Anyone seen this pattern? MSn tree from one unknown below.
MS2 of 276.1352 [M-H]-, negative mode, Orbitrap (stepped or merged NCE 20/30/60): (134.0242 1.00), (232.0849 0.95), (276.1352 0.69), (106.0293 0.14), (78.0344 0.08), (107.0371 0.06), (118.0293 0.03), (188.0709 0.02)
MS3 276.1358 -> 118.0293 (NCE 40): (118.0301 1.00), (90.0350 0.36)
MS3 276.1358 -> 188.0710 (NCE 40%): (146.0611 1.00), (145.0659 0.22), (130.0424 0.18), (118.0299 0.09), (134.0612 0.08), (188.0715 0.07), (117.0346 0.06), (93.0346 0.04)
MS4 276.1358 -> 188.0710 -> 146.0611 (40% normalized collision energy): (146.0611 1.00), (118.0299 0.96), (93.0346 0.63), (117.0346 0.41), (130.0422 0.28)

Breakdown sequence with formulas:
C14H18N3O3- -(C7H14N2O2)-> C7H4NO-
C14H18N3O3- -(C3H8N2O)-> C11H10NO2- -(C2H2O)-> C9H8NO-
Question: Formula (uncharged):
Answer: C14H19N3O3
Question: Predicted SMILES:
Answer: NCCOc1ccc(NC(=O)C2CCC(=O)NC2)cc1
